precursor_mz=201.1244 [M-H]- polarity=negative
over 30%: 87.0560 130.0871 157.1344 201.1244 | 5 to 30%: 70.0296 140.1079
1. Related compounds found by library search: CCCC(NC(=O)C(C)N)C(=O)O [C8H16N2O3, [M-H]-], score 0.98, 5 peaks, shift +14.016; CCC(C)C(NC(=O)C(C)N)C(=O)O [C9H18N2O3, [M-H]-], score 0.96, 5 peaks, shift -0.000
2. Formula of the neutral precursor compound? C9H18N2O3
3. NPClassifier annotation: Amino acids and Peptides > Small peptides
4. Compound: l-alanyl-l-leucine
5. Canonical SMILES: CC(C)CC(NC(=O)C(C)N)C(=O)O
6. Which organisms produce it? Streptomyces chrestomyceticus, Panax ginseng
7. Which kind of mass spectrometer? Orbitrap ID-X
8. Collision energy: 30% (normalized)
